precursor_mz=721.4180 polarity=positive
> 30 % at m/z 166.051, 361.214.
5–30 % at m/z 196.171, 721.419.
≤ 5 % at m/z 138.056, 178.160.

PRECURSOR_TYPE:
[2M+H]+
Mass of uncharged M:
360.2049
Based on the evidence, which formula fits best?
C20H28N2O4
Looking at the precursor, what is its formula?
C40H57N4O8+
What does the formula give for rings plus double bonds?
8
Structure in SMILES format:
Cc1cc(O)cc(=O)n1CC(=O)N1CC(C)(C)OC2(CC3CCC2C3)C1
Which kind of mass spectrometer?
Bruker timsTOF Pro 2
CE:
stepped 20/40/60 eV
CCS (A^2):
272.9
